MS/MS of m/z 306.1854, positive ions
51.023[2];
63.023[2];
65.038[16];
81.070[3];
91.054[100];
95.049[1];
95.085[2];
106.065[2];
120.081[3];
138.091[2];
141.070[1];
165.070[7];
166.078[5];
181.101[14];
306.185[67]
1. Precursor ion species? [M+H]+
2. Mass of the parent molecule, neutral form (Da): 305.1780
3. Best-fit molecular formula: C21H23NO
4. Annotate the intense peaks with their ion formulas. 181.101 C14H13+, 91.054 C7H7+, 65.038 C5H5+
5. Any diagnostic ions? 91.054 = benzyl/tropylium
6. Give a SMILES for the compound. O=C(C1CC=CCC1)N(Cc1ccccc1)Cc1ccccc1
7. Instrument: Orbitrap ID-X, MSn scans merged into one pseudo-MS2
8. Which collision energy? stepped or merged NCE 20/30/40/60
